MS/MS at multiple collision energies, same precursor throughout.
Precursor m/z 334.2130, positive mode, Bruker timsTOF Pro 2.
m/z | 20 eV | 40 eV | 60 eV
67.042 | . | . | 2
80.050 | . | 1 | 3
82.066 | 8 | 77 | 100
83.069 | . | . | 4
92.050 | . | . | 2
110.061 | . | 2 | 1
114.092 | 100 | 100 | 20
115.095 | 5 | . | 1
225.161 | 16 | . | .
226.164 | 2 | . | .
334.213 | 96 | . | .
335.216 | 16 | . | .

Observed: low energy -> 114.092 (C6H12NO+) base peak; high energy -> 82.066 (C5H8N+) base peak.
adduct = [M+H]+
fragments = 225.161 C12H21N2O2+, 114.092 C6H12NO+, 82.066 C5H8N+
formula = C18H27N3O3
smiles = COC1CC(C(=O)N2CCC(Oc3cc(C)ccn3)CC2)N(C)C1
